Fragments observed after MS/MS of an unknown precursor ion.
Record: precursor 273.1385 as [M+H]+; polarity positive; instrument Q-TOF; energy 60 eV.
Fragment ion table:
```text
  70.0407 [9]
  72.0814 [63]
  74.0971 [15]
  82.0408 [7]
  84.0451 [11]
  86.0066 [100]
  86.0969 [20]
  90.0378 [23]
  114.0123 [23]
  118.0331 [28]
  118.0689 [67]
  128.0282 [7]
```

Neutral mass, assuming [M+H]+: 273.1385 - 1.0073 = 272.1312 Da.
10 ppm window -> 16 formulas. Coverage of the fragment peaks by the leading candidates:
C11H20N4O2S +1.9 ppm, 100%
C8H21FN4O3S -2.3 ppm, 87%
C8H18F2N4O4 +5.9 ppm, 63%
C13H18F2N2O2 -8.9 ppm, 76%
The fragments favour C11H20N4O2S (+1.9 ppm; RDBE 4).
Interpretation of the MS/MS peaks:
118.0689 C5H12NS+, loss of C6H9N3O2
118.0331 C4H8NOS+, loss of C7H13N3O
114.0123 C3H4N3S+, loss of C8H17NO2
90.0378 C3H8NS+, loss of C8H13N3O2
86.0969 C5H12N+, loss of C6H9N3O2S
86.0066 C3H4NS+, loss of C8H17N3O2
72.0814 C4H10N+, loss of C7H11N3O2S
Fragment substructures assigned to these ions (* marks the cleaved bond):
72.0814 *N(CC)CC
Answer: C11H20N4O2S, n1ncn(CCOC)c1SCC(=O)N(CC)CC
